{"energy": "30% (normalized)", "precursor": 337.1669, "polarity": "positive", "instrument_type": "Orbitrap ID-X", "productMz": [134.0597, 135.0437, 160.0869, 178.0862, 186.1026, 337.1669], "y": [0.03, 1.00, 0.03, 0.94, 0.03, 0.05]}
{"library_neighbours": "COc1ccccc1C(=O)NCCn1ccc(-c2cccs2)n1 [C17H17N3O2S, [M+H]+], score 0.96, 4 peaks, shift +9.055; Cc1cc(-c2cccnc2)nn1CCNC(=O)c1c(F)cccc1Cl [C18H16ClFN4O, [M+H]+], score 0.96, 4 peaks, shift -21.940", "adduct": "[M+H]+", "neutral_mass": "336.1586", "formula": "C19H20N4O2", "fragments": "186.1026 C11H12N3+, 178.0862 C10H12NO2+, 135.0437 C8H7O2+", "diagnostic_ions": "135.0437 = methylenedioxybenzyl or methoxybenzoyl", "rdbe": "12", "smiles": "COc1ccccc1C(=O)NCCn1nc(-c2cccnc2)cc1C"}
